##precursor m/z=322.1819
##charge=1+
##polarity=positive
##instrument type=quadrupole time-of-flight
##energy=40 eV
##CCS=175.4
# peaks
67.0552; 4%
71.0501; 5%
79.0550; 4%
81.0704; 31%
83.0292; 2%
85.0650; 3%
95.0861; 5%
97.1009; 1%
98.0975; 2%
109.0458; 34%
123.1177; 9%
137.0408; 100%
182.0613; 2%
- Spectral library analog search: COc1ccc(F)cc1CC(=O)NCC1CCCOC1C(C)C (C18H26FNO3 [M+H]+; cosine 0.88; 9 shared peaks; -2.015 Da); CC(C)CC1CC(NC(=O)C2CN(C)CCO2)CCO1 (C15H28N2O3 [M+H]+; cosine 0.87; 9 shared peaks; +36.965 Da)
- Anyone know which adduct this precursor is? [M+H]+
- Formula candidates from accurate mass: C18H24FNO3 (+1.9 ppm), C16H26F3NS (+2.5 ppm), C21H23NO2 (+5.4 ppm); 22 CHNOPSFCl formulas within 10 ppm
- Chemical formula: C18H24FNO3
- Write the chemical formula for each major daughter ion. 137.0408 C8H6FO+; 109.0458 C7H6F+; 81.0704 C6H9+
- From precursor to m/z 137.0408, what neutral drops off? C10H19NO2
- Key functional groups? amide, benzene ring, aryl fluoride
- In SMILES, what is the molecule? CC(C)(CNC(=O)C1Cc2cc(F)ccc2O1)C1CCCCO1
